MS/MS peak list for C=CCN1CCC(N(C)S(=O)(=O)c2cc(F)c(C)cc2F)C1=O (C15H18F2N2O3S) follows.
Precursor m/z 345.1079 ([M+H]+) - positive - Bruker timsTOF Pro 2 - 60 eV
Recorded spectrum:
#m/z, Rel. Int. (%), assignment
68.050, 7.8, C4H6N+
70.066, 9.5, C4H8N+
84.045, 6.7, C4H6NO+
95.030, 3.8, 
96.045, 4.0, 
96.081, 50.9, C6H10N+
98.060, 6.6, C5H8NO+
101.020, 12.2, 
107.030, 9.5, C7H4F+
115.036, 8.0, C6H5F2+
124.076, 100.0, C7H10NO+
127.036, 38.2, C7H5F2+
Collision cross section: 172.4
